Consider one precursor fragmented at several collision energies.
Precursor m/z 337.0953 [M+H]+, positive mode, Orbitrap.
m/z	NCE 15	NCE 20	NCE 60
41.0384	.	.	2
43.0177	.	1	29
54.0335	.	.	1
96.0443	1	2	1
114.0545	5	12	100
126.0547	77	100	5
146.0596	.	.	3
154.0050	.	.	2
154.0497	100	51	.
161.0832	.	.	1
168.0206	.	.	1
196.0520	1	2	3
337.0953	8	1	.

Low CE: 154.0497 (C7H8NO3+) most intense. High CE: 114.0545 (C5H8NO2+) most intense.
Q: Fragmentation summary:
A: 154.0497 C7H8NO3+, 126.0547 C6H8NO2+, 114.0545 C5H8NO2+, 43.0177 C2H3O+
Q: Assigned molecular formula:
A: C16H17ClN2O4
Q: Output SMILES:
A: Cc1cc(COCC(=O)N2CC(C)Oc3ccc(Cl)cc32)no1
